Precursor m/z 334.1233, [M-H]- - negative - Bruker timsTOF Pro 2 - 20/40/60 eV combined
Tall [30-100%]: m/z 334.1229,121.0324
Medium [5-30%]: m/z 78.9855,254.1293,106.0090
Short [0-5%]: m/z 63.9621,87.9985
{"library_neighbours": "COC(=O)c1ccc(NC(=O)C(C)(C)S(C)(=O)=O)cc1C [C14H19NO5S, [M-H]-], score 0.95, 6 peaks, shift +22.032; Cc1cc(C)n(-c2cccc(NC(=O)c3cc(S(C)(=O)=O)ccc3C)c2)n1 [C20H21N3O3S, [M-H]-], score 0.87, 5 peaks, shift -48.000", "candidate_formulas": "C16H21N3O3S (+0.6 ppm), C11H21F4N3O2S (+4.5 ppm), C14H18FN7S (-6.8 ppm), C12H21N3O8 (-6.8 ppm), C8H17F4N7O3 (-6.9 ppm); 56 CHNOPSFCl formulas within 10 ppm", "formula": "C16H21N3O3S", "fragments": "254.1293 C15H16N3O-; 121.0324 C4H9O2S-; 78.9855 CH3O2S-; 63.9621 O2S-", "smiles": "Cc1cc(C)n(-c2cccc(NC(=O)C(C)(C)S(C)(=O)=O)c2)n1"}
